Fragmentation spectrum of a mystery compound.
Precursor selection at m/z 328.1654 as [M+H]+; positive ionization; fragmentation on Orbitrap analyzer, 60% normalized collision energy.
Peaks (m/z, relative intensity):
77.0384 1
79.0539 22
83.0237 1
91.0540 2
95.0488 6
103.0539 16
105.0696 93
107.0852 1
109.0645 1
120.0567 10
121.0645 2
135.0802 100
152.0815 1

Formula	C18H21N3O3
Smiles	CCCc1nc(-c2noc(CC(C)c3ccccc3OC)n2)co1
Name	5-[2-(2-methoxyphenyl)propyl]-3-(2-propyl-1,3-oxazol-4-yl)-1,2,4-oxadiazole
